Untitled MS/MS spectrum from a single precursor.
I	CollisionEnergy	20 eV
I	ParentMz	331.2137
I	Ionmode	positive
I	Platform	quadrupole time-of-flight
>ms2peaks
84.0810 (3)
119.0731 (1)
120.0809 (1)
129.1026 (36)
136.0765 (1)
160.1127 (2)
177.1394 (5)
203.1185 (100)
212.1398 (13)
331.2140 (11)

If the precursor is [M+H]+, then M = 331.2137 - 1.0073 = 330.2064 Da.
Within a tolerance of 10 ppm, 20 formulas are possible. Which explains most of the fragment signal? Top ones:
C9H28FN8O2P +2.2 ppm, 99%
C18H26N4O2 +2.6 ppm, 100%
C11H23FN10O +7.2 ppm, 92%
Best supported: C18H26N4O2, mass error +2.6 ppm, RDBE 8.
Main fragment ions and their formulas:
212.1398 C10H18N3O2+, loss of C8H9N
203.1185 C12H15N2O+, loss of C6H12N2O
177.1394 C11H17N2+, loss of C7H10N2O2
129.1026 C6H13N2O+, loss of C12H14N2O
Likely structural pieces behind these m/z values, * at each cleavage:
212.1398 *C(C)CNC(=O)NC1CCCCNC1=O
203.1185 *C(=O)NCC(C)N1CCc2ccccc21
177.1394 *NCC(C)N1CCc2ccccc21
129.1026 *NC1CCCCNC1=O
Correct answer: C(NC(=O)NC1CCCCNC1=O)C(C)N1CCc2ccccc21 with formula C18H26N4O2
